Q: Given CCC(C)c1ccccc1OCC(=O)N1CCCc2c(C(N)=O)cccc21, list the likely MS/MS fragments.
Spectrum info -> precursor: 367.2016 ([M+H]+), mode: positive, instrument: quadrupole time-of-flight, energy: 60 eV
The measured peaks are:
++ (5-30%): 91.055 [C7H7+],217.098 [C12H13N2O2+],146.061 [C9H8NO+]
+++ (>30%): 174.092 [C11H12NO+],118.066 [C8H8N+],132.081 [C9H10N+],131.073 [C9H9N+]
CCS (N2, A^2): 193.9
